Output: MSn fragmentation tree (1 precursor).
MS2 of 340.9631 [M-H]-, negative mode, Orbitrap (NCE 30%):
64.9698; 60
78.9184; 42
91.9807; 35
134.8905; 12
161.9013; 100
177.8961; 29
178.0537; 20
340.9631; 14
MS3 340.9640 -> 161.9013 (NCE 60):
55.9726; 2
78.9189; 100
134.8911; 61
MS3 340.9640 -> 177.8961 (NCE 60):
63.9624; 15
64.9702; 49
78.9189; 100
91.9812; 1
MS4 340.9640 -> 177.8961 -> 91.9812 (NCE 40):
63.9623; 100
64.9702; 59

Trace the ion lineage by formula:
C9H14BrN2O3S2- -(C6H13NO3S)-> C3HBrNS-
Formula	C9H15BrN2O3S2
Smiles	CC(C)CC(O)CNS(=O)(=O)c1sncc1Br
